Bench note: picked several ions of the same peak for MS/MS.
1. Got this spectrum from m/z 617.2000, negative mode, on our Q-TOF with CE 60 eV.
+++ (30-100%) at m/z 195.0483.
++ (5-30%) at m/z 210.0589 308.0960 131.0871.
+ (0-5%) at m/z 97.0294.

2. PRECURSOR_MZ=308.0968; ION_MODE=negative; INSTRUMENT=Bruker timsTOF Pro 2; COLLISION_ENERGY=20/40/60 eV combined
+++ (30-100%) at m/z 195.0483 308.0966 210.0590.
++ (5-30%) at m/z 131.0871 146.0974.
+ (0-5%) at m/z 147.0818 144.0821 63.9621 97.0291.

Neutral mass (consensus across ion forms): 309.1036 from 617.2000 as [2M-H]-; 309.1041 from 308.0968 as [M-H]-
Elemental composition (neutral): C15H19NO4S. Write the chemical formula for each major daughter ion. from the [2M-H]- precursor, 308.0960 C15H18NO4S-; 210.0589 C10H12NO2S-; 195.0483 C10H11O2S-; 131.0871 C10H11-. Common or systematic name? 2-(5,6,7,8-tetrahydronaphthalene-2-sulfonamido)pent-4-enoic acid. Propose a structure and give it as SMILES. C=CCC(NS(=O)(=O)c1ccc2c(c1)CCCC2)C(=O)O.
